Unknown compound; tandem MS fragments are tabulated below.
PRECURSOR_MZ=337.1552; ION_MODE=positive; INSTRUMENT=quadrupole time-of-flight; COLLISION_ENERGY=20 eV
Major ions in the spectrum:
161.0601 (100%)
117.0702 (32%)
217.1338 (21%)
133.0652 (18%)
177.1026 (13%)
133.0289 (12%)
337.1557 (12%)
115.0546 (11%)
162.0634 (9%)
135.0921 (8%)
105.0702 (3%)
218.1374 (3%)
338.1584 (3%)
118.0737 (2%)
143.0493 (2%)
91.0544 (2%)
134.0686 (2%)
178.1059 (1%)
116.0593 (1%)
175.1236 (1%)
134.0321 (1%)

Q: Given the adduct [M+H]+, what is the neutral mass? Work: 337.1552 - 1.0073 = 336.1479 Da.
Considering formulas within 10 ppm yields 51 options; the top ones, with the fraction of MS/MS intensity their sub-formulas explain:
C20H20N2O3 +1.6 ppm, 92%
C17H21FN2O4 -1.8 ppm, 92%
C8H23F2N6O4P -2.2 ppm, 82%
C14H21N6O2P +4.6 ppm, 92%
C13H17FN8O2 +6.2 ppm, 92%
Coverage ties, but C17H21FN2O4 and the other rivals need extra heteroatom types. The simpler C20H20N2O3 is right (+1.6 ppm; RDBE 12).
Annotated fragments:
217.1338 C13H17N2O+, loss of C7H4O2
177.1026 C10H13N2O+, loss of C10H8O2
161.0601 C10H9O2+, loss of C10H12N2O
135.0921 C8H11N2+, loss of C12H10O3
133.0652 C9H9O+, loss of C11H12N2O2
133.0289 C8H5O2+, loss of C12H16N2O
117.0702 C9H9+, loss of C11H12N2O3
115.0546 C9H7+, loss of C11H14N2O3
105.0702 C8H9+, loss of C12H12N2O3
Compound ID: 5-(2-cyclopropoxybenzoyl)-1-methyl-2,3,4,5-tetrahydro-1H-1,5-benzodiazepin-2-one; molecular formula C20H20N2O3; SMILES CN1C(=O)CCN(C(=O)c2ccccc2OC2CC2)c2ccccc21
Isomers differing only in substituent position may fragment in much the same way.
